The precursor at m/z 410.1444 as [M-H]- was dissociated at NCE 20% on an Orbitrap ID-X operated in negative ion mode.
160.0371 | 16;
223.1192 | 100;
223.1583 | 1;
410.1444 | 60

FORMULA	C18H20F3N5O3
SMILES	COc1cc(N2CCN(C(=O)Nc3cccc(C(F)(F)F)c3)CC2)nc(OC)n1
